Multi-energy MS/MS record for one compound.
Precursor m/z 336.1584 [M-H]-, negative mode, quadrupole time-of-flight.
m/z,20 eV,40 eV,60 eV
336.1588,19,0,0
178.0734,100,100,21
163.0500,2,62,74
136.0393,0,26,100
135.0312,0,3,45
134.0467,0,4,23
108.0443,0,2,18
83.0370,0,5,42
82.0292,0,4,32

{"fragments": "178.0734 C7H8N5O-; 163.0500 C6H5N5O-; 134.0467 C5H4N5-", "formula": "C17H19N7O", "smiles": "CCC(Nc1cc(COC)nc2ncnn12)c1nc2ccccc2[nH]1"}
